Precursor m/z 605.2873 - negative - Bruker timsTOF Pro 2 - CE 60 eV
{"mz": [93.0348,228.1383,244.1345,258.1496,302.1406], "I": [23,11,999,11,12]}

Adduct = [2M-H]-
Formula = C17H21NO4
Fragments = 244.1345 C15H18NO2-
Smiles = O=C(O)COc1ccc(C(=O)NC2CCC=CCCC2)cc1
